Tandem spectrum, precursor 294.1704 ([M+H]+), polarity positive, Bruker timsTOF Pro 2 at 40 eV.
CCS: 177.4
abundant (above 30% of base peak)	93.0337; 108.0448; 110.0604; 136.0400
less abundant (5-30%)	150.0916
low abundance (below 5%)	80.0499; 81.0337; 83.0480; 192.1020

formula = C16H23NO4
smiles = CCC(C)Oc1cccc(NC(=O)CC(C)(C)C(=O)O)c1
